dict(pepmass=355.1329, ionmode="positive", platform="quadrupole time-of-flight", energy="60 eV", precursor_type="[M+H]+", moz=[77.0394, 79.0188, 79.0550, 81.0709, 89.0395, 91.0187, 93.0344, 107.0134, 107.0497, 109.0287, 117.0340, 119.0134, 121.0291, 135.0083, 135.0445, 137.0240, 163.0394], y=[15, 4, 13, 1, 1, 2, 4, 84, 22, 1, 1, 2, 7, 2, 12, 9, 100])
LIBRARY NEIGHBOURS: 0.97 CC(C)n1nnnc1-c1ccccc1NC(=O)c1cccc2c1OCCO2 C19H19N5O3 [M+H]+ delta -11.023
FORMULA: C16H22N2O5S
FRAGMENTS: 163.0394 C9H7O3+, 107.0497 C7H7O+, 107.0134 C6H3O2+, 79.0550 C6H7+, 77.0394 C6H5+
DIAGNOSTIC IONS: 77.0394 = phenyl
GROUPS: amide, sulfonamide, benzene ring
SMILES: O=S(C)(=O)NC1CCCC1CNC(=O)c1cccc2c1OCCO2
